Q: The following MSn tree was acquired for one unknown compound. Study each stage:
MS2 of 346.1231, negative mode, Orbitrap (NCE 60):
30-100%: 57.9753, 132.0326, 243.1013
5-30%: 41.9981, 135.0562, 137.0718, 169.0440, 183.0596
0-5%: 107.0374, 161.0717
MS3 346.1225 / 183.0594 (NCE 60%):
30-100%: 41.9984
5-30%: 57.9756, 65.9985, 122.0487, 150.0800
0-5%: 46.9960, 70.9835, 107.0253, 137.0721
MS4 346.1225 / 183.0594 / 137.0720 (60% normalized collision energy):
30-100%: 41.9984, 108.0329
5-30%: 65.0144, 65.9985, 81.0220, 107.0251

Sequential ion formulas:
C17H20N3O3S-, minus C9H9NO2 gives C8H11N2OS-, minus CH2S gives C7H9N2O-
ADDUCT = [M-H]-
FORMULA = C17H21N3O3S
SMILES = n1c(SCC(=O)Nc2ccc(OCC)cc2)[nH]c(CCC)cc1=O
